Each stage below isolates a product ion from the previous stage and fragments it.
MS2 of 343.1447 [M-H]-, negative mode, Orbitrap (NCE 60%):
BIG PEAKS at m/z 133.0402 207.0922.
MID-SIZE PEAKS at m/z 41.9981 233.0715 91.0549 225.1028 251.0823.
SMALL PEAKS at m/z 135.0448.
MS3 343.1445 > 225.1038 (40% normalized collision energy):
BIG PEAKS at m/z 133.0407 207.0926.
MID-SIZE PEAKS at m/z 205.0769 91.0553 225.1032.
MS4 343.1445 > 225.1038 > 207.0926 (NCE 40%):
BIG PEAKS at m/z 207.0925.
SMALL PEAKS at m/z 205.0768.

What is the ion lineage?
C22H19N2O2- -(C8H6O)-> C14H13N2O- -(H2O)-> C14H11N2-
What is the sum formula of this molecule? C22H20N2O2. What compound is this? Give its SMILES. Cc1ccccc1C(=O)Nc1ccccc1NC(=O)c1ccccc1C. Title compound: 2-methyl-N-{2-[(2-methylbenzoyl)amino]phenyl}benzamide.
